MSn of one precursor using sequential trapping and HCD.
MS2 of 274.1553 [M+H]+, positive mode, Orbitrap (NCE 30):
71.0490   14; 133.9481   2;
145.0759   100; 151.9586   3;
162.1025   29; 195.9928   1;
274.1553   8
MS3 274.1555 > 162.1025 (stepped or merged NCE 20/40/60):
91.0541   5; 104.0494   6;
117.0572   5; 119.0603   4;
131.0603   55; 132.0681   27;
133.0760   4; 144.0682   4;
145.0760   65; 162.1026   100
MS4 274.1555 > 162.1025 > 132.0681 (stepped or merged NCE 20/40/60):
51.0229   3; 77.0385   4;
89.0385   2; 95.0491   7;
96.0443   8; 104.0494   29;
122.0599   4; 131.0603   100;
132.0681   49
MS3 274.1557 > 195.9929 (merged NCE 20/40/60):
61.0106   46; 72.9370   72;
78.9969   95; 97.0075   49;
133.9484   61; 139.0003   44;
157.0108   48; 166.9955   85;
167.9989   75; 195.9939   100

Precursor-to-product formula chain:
C15H20N3O2+ -(C6H8O2)-> C9H12N3+ -(CH4N)-> C8H8N2+
formula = C15H19N3O2
smiles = C(C(=O)NCCc1c[nH]c2ncccc12)C1CCCO1
